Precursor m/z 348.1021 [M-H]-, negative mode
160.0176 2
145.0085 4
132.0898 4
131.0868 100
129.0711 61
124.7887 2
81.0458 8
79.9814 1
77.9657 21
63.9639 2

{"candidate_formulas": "C16H19N3O4S (-0.7 ppm), C10H21F2N3O6S (-7.3 ppm), C10H25FN3O3PS2 (+10.0 ppm); 88 CHNOPSFCl formulas within 10 ppm", "formula": "C16H19N3O4S", "fragments": "145.0085 C4H5N2O2S-; 131.0868 C10H11-; 129.0711 C10H9-; 81.0458 C4H5N2-; 77.9657 NO2S-", "rdbe": "9", "smiles": "Cc1cccc(C2CN(S(=O)(=O)c3cnn(C)c3)CC2C(=O)O)c1", "instrument": "Bruker timsTOF Pro 2", "collision_energy": "60 eV", "ccs": "179.7"}
